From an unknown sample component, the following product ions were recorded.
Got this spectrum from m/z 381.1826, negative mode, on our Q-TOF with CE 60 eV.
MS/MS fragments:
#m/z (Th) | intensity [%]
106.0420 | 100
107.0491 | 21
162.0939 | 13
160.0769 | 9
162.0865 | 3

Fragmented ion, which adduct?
[M+HCOO]-
State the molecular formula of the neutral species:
C18H25FN2O3
functional_groups:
urea; benzene ring
Propose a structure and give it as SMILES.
CC1CN(C(=O)NCC2(CF)CCOCC2)Cc2ccccc2O1
